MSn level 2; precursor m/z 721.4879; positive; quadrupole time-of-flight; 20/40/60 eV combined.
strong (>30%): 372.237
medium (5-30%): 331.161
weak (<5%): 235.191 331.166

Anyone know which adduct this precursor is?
[2M+Na]+
Monoisotopic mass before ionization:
349.2478
Assigned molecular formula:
C18H31N5O2
Which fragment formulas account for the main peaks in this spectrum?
372.237 C18H31N5NaO2+
Annotated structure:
C(C(=O)N1CCCC1C(=O)Nc1ccn(CCN(C)C)n1)C(C)(C)C
